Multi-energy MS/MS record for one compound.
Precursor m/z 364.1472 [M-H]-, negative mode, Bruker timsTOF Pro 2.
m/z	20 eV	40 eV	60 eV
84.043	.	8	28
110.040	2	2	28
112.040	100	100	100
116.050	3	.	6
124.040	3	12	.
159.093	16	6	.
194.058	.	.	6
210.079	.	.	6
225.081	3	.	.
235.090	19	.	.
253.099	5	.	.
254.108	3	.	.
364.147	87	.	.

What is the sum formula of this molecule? C21H20FN3O2. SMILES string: CN(Cc1cc2ccccc2[nH]1)C(=O)C1CC(=O)N(c2ccc(F)cc2)C1.
